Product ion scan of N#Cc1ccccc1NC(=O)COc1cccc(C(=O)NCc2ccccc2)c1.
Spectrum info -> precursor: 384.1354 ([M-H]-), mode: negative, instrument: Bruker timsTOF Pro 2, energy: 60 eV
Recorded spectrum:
30-100%: [93.0352 [C6H5O-] / 117.0464 [C7H5N2-] / 226.0883 [C14H12NO2-]]
5-30%: [92.0277 / 104.0512 [C7H6N-] / 118.0300 [C7H4NO-]]
0-5%: [157.0390 / 191.0595 / 193.0791]
